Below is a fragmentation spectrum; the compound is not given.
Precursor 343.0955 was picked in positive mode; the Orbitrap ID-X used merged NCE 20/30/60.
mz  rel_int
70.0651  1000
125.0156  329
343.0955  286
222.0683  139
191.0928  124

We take [M+H]+, so the intact neutral weighs 343.0955 - 1.0073 = 342.0882 Da.
Formula: C17H15ClN4O2, -0.4 ppm, RDBE 12 (one of 49 candidates at 5 ppm).
Product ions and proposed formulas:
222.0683 C12H13ClNO+, loss of C5H3N3O
191.0928 C9H11N4O+, loss of C8H5ClO
125.0156 C7H6Cl+, loss of C10H10N4O2; chlorobenzyl
70.0651 C4H8N+, loss of C13H8ClN3O2; pyrrolinium (proline/pyrrolidine immonium)
Structural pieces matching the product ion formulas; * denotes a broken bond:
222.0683 *C1CCN(C(=O)Cc2ccc(Cl)cc2)C1
191.0928 *N1CCC(Oc2nccnc2C#N)C1
125.0156 *Cc1ccc(Cl)cc1
70.0651 *C1CCN(*)C1
Candidate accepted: N#Cc1nccnc1OC1CCN(C(=O)Cc2ccc(Cl)cc2)C1, C17H15ClN4O2.
